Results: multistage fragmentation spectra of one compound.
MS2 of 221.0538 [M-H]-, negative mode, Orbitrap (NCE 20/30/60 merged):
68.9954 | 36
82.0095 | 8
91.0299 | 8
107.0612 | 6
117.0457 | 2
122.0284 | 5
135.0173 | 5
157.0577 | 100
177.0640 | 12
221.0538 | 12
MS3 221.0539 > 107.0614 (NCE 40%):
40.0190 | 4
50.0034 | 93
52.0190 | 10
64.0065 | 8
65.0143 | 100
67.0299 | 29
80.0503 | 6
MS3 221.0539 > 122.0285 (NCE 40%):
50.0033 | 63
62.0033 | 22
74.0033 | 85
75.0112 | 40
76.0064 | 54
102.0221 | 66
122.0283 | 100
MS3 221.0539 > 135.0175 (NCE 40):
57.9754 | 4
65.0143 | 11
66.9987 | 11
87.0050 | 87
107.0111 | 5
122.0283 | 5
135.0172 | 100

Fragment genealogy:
C8H8F3N2O2- -(C2HF3O2)-> C6H7N2-
C8H8F3N2O2- -(C4H6O2)-> C4H2F3N2-
1. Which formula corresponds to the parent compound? C8H9F3N2O2
2. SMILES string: CCC(C(=O)O)n1ccc(C(F)(F)F)n1
